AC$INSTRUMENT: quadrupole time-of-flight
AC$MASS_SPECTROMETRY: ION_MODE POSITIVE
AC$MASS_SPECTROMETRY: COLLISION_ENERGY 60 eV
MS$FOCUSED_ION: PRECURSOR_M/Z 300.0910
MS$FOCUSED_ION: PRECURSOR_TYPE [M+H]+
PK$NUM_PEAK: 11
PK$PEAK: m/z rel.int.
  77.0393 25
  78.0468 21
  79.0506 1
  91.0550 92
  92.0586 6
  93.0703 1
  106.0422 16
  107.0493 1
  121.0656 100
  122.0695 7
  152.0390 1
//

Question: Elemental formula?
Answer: C13H17NO5S
Question: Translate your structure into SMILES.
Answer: COc1cccc(CC(=O)NC2CS(=O)(=O)CC2O)c1
